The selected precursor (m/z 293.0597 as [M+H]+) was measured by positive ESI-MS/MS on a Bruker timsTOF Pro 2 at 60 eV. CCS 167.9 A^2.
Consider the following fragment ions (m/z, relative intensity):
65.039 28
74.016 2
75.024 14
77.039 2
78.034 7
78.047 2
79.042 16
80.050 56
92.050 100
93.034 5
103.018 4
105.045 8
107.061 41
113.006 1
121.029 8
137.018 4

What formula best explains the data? C13H12N2O4S. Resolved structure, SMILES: O=C(O)c1ccc(S(=O)(=O)NCc2ccccn2)cc1.
